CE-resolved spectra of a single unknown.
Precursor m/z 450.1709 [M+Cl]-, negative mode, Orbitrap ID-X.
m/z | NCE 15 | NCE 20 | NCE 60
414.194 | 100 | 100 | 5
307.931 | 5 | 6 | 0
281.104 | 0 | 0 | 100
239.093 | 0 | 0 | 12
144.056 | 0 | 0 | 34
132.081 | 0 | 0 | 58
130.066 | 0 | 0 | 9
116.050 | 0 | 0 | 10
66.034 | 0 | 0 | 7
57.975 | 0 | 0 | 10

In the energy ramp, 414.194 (C24H24N5O2-) starts as the base peak and 281.104 (C15H13N4O2-) ends as it.
FORMULA: C24H25N5O2
NAME: 2-METHYL-1-{1-[5-(PYRIDIN-4-YL)-1H-PYRAZOLE-3-CARBONYL]PIPERIDINE-4-CARBONYL}-2,3-DIHYDRO-1H-INDOLE
SMILES: CC1Cc2ccccc2N1C(=O)C1CCN(C(=O)c2cc(-c3ccncc3)n[nH]2)CC1
